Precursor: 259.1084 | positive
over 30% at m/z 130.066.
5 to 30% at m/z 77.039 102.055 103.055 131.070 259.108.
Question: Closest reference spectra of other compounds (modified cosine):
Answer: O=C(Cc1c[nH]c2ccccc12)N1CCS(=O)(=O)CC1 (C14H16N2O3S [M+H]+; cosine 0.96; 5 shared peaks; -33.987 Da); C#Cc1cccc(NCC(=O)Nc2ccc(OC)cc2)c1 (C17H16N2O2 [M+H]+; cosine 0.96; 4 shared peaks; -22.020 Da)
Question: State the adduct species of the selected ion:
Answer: [M+H]+
Question: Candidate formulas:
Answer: C6H16ClFN6O2 (+1.5 ppm), C14H14N2O3 (+2.6 ppm), C12H19O4P (-3.8 ppm); 25 CHNOPSFCl formulas within 10 ppm
Question: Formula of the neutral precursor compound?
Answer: C14H14N2O3
Question: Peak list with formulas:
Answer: 130.066 C9H8N+; 102.055 C4H8NO2+; 77.039 C6H5+
Question: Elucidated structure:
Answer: O=C(O)C1CN(C(=O)Cc2c[nH]c3ccccc23)C1
Question: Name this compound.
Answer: 1-[2-(1H-indol-3-yl)acetyl]azetidine-3-carboxylic acid
Question: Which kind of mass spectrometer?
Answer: Bruker timsTOF Pro 2
Question: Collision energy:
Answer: stepped 20/40/60 eV
